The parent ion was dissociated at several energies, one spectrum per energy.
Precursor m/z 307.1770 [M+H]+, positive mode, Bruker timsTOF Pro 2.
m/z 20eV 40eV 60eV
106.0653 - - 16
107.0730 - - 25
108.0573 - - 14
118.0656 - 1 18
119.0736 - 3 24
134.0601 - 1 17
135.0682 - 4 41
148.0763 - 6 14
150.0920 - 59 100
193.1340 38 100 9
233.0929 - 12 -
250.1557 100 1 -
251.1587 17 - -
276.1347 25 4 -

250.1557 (C13H20N3O2+) rules the low-energy spectrum, and 150.0920 (C9H12NO+) rules the high-energy one.
Fragments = 276.1347 C14H18N3O3+; 250.1557 C13H20N3O2+; 233.0929 C12H13N2O3+; 193.1340 C11H17N2O+; 150.0920 C9H12NO+; 148.0763 C9H10NO+; 135.0682 C6H7N4+; 134.0601 C8H8NO+
Formula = C15H22N4O3
Smiles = CNC(=O)NCC(=O)N1CCN(c2cccc(OC)c2)CC1
